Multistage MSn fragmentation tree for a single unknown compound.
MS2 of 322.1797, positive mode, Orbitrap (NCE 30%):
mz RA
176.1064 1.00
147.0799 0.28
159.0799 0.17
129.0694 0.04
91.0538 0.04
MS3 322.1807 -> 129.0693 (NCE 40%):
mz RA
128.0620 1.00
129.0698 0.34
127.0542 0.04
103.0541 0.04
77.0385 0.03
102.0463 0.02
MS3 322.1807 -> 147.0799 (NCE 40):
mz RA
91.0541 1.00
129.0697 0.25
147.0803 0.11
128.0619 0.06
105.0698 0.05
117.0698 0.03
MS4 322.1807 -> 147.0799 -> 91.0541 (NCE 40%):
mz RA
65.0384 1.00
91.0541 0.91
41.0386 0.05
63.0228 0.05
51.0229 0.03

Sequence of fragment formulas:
C21H24NO2+ -(C11H15NO2)-> C10H9+
C21H24NO2+ -(C11H13NO)-> C10H11O+ -(C3H4O)-> C7H7+
Q: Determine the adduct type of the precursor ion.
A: [M+H]+
Q: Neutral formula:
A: C21H23NO2
Q: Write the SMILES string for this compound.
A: O=C(CCCc1ccccc1)NCCCc1cc2ccccc2o1
Q: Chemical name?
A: N-(3-(benzofuran-2-yl)propyl)-4-phenylbutanamide
